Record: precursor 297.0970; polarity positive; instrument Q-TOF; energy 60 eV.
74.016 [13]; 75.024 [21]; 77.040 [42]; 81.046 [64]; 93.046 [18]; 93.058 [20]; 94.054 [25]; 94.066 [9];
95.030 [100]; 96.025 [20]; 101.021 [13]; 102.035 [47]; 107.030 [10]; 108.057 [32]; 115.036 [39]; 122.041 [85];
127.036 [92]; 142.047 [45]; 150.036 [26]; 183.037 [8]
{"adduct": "[M+H]+", "formula": "C13H11F3N4O", "smiles": "O=c1c(C(F)(F)F)cc(C2CC2)nn1Cc1ncccn1"}
